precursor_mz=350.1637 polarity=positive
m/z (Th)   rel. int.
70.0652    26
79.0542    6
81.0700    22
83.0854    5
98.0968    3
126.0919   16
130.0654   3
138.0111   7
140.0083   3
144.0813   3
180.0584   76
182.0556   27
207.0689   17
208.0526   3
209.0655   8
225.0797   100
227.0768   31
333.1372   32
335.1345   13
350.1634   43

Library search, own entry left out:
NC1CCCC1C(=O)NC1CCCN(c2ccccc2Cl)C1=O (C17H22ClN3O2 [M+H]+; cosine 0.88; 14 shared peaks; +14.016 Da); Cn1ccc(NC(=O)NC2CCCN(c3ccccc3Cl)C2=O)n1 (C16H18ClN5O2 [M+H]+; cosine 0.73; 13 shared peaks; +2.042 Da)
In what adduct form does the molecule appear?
[M+H]+
Proposed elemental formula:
C18H24ClN3O2
Anyone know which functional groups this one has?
amide; lactam; primary amine; benzene ring; aryl chloride
Elucidated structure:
NC1CCCC(C(=O)NC2CCCN(c3ccccc3Cl)C2=O)C1
MS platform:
Bruker timsTOF Pro 2
CE:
stepped 20/40/60 eV
Collision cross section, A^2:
180.5
